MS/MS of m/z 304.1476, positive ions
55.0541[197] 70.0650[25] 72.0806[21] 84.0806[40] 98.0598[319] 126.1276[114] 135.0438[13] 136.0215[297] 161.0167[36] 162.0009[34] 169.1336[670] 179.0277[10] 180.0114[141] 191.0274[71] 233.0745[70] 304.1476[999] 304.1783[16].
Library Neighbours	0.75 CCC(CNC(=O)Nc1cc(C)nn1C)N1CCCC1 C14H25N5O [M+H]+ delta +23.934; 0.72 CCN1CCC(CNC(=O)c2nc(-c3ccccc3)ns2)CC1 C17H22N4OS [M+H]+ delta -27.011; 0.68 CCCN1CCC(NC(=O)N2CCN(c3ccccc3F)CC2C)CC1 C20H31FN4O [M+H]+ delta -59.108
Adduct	[M+H]+
Neutral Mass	303.1405
Formula	C16H21N3OS
Fragments	233.0745 C12H13N2OS+; 191.0274 C9H7N2OS+; 169.1336 C9H17N2O+; 136.0215 C7H6NS+; 126.1276 C8H16N+; 98.0598 C5H8NO+; 84.0806 C5H10N+; 55.0541 C4H7+
Neutral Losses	C4H9N (pyrrolidine) to 233.0745
Diagnostic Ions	70.0650 = pyrrolinium (proline/pyrrolidine immonium)
Smiles	O=C(NCCCCN1CCCC1)c1nc2ccccc2s1
Instrument	Orbitrap ID-X
Collision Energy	NCE 20/45/60 merged
